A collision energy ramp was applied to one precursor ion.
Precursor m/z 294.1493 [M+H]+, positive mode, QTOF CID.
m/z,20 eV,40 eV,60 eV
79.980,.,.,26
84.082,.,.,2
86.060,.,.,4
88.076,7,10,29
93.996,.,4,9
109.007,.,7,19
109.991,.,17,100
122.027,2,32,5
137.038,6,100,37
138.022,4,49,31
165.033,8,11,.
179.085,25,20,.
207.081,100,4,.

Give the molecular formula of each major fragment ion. 207.081 C7H15N2O3S+, 179.085 C6H15N2O2S+, 165.033 C4H9N2O3S+, 138.022 C3H8NO3S+, 137.038 C3H9N2O2S+, 122.027 C3H8NO2S+, 88.076 C4H10NO+, 79.980 H2NO2S+
Deduce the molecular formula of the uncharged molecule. C11H23N3O4S
Deduced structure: CCN(CC(=O)NC(C)C)S(=O)(=O)N1CCOCC1
